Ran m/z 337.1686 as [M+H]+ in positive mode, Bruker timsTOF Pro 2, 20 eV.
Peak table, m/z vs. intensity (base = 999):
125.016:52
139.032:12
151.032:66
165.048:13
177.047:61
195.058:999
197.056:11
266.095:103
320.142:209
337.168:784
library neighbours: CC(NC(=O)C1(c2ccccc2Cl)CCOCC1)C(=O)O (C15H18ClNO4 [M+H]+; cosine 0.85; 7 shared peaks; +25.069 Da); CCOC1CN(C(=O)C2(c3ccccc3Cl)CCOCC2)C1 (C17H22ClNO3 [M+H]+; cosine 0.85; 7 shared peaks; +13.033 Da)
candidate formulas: C16H24N4O2S (-2.0 ppm), C10H23F3N4O5 (-2.2 ppm), C18H25ClN2O2 (+2.6 ppm), C16H21F5N2 (-3.5 ppm); 45 CHNOPSFCl formulas within 10 ppm
formula: C18H25ClN2O2
smiles: C1(C(=O)N2CCNC(C)(C)C2)(c2ccccc2Cl)CCOCC1
name: 1-[4-(2-chlorophenyl)oxane-4-carbonyl]-3,3-dimethylpiperazine
